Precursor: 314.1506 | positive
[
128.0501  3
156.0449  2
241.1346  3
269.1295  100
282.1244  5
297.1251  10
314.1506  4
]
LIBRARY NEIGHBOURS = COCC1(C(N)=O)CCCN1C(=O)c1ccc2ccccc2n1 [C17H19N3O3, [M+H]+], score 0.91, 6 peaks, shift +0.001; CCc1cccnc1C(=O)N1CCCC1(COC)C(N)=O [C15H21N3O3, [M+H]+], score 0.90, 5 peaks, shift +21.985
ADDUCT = [M+H]+
CANDIDATE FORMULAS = C17H19N3O3 (+2.2 ppm), C8H24N7O2PS (-5.3 ppm), C15H16FN7 (-5.7 ppm), C13H25ClFNO4 (-7.3 ppm); 35 CHNOPSFCl formulas within 10 ppm
FORMULA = C17H19N3O3
RDBE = 10
SMILES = COCC1(C(N)=O)CCCN1C(=O)c1nccc2ccccc12
INSTRUMENT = Bruker timsTOF Pro 2
COLLISION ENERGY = 20 eV
CCS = 167.5
